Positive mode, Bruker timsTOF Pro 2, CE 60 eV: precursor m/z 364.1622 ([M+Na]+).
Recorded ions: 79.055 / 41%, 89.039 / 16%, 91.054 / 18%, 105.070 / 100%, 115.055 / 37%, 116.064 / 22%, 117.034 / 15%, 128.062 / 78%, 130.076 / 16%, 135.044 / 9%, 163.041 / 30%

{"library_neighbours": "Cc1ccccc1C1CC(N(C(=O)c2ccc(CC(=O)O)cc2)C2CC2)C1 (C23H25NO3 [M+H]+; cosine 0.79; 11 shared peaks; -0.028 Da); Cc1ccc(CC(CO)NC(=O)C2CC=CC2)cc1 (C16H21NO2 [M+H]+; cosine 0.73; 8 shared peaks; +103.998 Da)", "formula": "C19H23N3O3", "fragments": "128.062 C10H8+, 117.034 C8H5O+, 116.064 C9H8+, 115.055 C9H7+, 105.070 C8H9+, 91.054 C7H7+, 89.039 C7H5+, 79.055 C6H7+", "rdbe": "10", "smiles": "c1(C(=O)N2c3c(OC)cccc3C(C)CC2(C)C)ccc(=O)n(C)n1"}
